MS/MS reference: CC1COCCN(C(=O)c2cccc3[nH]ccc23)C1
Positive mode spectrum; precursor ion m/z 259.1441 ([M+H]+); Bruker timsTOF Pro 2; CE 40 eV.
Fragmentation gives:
89.039 6
116.050 100 C8H6N+
134.060 2
144.045 74 C9H6NO+
Collision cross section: 158.2
